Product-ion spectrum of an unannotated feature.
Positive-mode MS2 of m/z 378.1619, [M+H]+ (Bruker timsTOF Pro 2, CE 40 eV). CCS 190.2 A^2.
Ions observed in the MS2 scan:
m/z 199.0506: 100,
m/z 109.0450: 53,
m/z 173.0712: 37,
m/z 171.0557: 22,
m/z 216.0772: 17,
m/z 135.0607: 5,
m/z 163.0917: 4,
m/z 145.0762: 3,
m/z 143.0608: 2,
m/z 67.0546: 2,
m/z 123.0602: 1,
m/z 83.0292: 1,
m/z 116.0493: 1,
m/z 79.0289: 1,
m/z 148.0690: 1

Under [M+H]+, neutral M equals 378.1619 - 1.0073 = 377.1546 Da.
Taking C22H20FN3O2 from the 96 candidates at 10 ppm (+1.8 ppm error, RDBE 14).
What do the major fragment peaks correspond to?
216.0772 C11H10N3O2+, loss of C11H11F
199.0506 C11H7N2O2+, loss of C11H14FN
173.0712 C10H9N2O+, loss of C12H12FNO
171.0557 C10H7N2O+, loss of C12H14FNO
163.0917 C11H12F+, loss of C11H9N3O2
145.0762 C9H9N2+, loss of C13H12FNO2
135.0607 C9H8F+, loss of C13H13N3O2
109.0450 C7H6F+, loss of C15H15N3O2; fluorobenzyl
ID: n1ccncc1Oc1cccc(C(=O)NC2(Cc3cccc(F)c3)CCC2)c1  FORMULA: C22H20FN3O2
